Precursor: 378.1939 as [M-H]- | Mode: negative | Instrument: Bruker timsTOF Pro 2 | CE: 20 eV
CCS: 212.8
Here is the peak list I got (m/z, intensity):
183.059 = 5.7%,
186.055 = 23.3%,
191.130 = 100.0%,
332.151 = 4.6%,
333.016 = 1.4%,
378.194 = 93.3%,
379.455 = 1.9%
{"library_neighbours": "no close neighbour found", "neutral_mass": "379.2008", "candidate_formulas": "C21H25N5O2 (+0.9 ppm), C21H33NOS2 (+2.2 ppm), C14H30N5O5P (+7.2 ppm), C19H24F3N5 (+7.4 ppm); 43 CHNOPSFCl formulas within 10 ppm", "formula": "C21H25N5O2", "groups": "amide, methoxy, benzene ring, indole, piperidine", "smiles": "COc1ccc2[nH]cc(CC(=O)N3CCCC(c4n[nH]c(C5CC5)n4)C3)c2c1"}
